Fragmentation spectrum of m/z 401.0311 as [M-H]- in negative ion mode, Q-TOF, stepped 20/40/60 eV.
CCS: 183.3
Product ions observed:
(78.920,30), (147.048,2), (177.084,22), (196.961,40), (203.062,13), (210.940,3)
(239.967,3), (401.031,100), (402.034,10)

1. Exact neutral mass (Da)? 402.0379
2. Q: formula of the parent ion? C19H15BrFN2O2-
3. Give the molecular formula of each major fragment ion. 239.967 C9H7BrNO2-, 203.062 C11H8FN2O-, 196.961 C8H6BrO-, 177.084 C10H10FN2-, 78.920 Br-
4. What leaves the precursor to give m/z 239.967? C10H8FN
5. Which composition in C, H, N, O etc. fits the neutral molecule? C19H16BrFN2O2
6. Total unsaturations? 12
7. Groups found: amide, benzene ring, indole, aryl fluoride, aryl bromide
8. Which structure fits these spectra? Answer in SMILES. O=C(NCCc1c[nH]c2ccc(F)cc12)C1COc2ccc(Br)cc21
9. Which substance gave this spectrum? 5-bromo-N-[2-(5-fluoro-1H-indol-3-yl)ethyl]-2,3-dihydro-1-benzofuran-3-carboxamide
